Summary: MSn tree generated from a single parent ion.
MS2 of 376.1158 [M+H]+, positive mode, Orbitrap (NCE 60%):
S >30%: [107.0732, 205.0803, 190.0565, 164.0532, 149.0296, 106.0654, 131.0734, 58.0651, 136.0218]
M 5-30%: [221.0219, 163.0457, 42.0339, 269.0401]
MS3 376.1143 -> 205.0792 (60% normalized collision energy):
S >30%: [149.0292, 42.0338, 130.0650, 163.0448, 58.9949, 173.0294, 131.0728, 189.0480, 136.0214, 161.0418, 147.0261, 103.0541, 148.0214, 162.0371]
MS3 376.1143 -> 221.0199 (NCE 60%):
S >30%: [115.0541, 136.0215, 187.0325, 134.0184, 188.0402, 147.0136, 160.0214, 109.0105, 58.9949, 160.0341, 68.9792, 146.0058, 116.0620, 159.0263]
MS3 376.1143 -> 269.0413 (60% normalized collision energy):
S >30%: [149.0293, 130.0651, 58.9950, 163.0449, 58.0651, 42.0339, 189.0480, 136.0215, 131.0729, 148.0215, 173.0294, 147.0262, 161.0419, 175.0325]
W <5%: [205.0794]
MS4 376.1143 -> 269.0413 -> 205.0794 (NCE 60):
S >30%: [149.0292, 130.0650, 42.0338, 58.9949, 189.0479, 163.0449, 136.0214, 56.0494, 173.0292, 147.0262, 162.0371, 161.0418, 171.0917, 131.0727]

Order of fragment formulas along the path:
C18H22N3O2S2+ -(C7H9NO2S)-> C11H13N2S+
C18H22N3O2S2+ -(C8H13NO2)-> C10H9N2S2+
C18H22N3O2S2+ -(C7H9N)-> C11H13N2O2S2+ -(O2S)-> C11H13N2S+
{"formula": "C18H21N3O2S2", "name": "4-(3,4-DIMETHYL-1H-PYRAZOL-5-YL)-2,5-DIMETHYL-N-(3-METHYLPHENYL)THIOPHENE-3-SULFONAMIDE", "smiles": "Cc1cccc(NS(=O)(=O)c2c(C)sc(C)c2-c2n[nH]c(C)c2C)c1"}
